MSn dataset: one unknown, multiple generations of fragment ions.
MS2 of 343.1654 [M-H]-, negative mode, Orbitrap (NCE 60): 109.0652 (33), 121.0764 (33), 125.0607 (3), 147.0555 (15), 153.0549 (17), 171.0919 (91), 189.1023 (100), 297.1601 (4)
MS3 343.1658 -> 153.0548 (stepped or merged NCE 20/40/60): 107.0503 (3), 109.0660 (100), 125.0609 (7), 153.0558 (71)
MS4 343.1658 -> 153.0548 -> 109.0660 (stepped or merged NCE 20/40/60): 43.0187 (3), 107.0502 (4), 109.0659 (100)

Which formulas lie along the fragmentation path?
C19H23N2O4- -(C11H14N2O)-> C8H9O3- -(CO2)-> C7H9O-
FORMULA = C19H24N2O4
SMILES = Cc1c(NC(=O)C2CC2)cccc1NC(=O)C1CCCCC1C(=O)O
